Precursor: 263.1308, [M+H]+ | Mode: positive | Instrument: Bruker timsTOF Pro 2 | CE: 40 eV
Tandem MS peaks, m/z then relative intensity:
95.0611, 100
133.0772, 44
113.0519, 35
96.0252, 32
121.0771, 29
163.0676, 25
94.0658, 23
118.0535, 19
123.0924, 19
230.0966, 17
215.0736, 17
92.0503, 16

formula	C13H15FN4O
smiles	Cn1cc(C2OCCC2Nc2ncccc2F)cn1
name	3-fluoro-N-[(2R,3S)-2-(1-methyl-1H-pyrazol-4-yl)oxolan-3-yl]pyridin-2-amine
